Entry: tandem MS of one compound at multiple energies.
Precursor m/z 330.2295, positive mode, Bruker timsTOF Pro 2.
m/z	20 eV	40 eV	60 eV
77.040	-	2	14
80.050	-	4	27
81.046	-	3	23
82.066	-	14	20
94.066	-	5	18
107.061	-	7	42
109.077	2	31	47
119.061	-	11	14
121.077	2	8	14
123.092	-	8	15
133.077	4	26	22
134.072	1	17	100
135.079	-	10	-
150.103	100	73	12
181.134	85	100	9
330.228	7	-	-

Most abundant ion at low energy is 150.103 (C8H12N3+); at high energy it is 134.072 (C7H8N3+).
adduct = [M+H]+
fragments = 181.134 C10H17N2O+; 150.103 C8H12N3+; 134.072 C7H8N3+; 133.077 C8H9N2+; 123.092 C7H11N2+; 121.077 C7H9N2+; 119.061 C7H7N2+; 109.077 C6H9N2+
formula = C18H27N5O
smiles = CCn1cc(C2OCCCC2CNc2cn(C)nc2C2CC2)cn1
